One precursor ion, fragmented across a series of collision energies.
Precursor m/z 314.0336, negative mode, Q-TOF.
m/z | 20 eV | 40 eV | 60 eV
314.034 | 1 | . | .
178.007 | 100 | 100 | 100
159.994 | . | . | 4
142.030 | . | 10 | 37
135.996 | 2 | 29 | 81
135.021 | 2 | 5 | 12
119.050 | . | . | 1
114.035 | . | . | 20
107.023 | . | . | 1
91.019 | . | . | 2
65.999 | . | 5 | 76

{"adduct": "[M-H]-", "fragments": "178.007 C9H5ClNO-, 142.030 C9H4NO-, 114.035 C8H4N-, 65.999 C3NO-", "formula": "C15H10ClN3O3", "smiles": "O=C(Nc1cnccc1O)c1cc(-c2cccc(Cl)c2)on1"}
